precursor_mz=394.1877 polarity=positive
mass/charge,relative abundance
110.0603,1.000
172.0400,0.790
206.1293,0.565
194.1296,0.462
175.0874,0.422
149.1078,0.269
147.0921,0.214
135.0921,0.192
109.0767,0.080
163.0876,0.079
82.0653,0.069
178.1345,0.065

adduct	[M+H]+
neutral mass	393.1801
formula	C21H23N5O3
smiles	Cc1c(C2C(CNC(=O)c3cccc4ccc(O)nc34)CC(=O)N2C)cnn1C
instrument	Bruker timsTOF Pro 2
collision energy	40 eV
ccs	189.3
